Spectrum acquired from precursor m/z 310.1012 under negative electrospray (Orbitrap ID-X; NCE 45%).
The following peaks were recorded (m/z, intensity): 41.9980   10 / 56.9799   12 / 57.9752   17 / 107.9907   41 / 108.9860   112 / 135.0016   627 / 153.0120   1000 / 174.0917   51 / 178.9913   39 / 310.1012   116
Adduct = [M-H]-
Fragments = 174.0917 C11H12NO-, 135.0016 C6H3N2S-
Formula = C17H17N3OS
Smiles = CCC(C)c1ccccc1NC(=O)c1ccc2nsnc2c1
